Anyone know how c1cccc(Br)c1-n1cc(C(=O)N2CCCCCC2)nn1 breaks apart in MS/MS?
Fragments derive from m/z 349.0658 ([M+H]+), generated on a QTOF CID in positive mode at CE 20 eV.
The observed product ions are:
{"mz_array": [98.0971, 223.9716, 321.0600, 145.0532, 130.0658, 126.0923, 221.9546, 209.9903],
 "intensity_array": [100.0, 48.7, 33.9, 15.4, 9.2, 8.9, 8.2, 4.9],
 "label": ["C6H12N+", "", "", "", "", "C7H12NO+", "", ""]}
CCS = 170.7
